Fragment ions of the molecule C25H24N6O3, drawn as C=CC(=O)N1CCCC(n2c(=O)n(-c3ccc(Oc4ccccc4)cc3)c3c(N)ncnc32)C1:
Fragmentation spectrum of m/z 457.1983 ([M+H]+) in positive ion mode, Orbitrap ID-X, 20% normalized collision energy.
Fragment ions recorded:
Peak	Peak m/z	relative abundance (%)
1	138.0910	100
2	457.1982	66
3	320.1145	11
4	84.0805	7
